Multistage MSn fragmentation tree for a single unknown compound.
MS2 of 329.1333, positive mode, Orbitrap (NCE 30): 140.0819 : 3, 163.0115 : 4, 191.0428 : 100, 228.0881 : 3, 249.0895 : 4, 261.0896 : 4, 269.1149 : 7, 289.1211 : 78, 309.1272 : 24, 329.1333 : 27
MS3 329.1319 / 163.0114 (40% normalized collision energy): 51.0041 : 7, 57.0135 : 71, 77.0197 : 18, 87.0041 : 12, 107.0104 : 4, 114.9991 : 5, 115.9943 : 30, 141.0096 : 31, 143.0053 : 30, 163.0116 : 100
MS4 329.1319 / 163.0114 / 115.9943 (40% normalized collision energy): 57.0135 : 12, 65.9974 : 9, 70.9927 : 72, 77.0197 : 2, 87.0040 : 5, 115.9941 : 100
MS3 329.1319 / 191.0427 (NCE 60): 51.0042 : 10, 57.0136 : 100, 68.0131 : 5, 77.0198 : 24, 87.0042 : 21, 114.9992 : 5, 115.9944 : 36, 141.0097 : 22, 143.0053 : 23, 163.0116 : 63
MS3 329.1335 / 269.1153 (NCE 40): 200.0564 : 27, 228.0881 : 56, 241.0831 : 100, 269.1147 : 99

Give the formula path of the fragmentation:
C13H16F3N6O+, minus C8H14N4 gives C5H2F3N2O+, minus CH2FN gives C4F2NO+
C13H16F3N6O+, minus C6H10N4 gives C7H6F3N2O+
C13H16F3N6O+, minus F3H3 gives C13H13N6O+
adduct	[M+H]+
formula	C13H15F3N6O
smiles	CCn1cc(C(=O)Nc2nnc(C)n2C2CC2)c(C(F)(F)F)n1
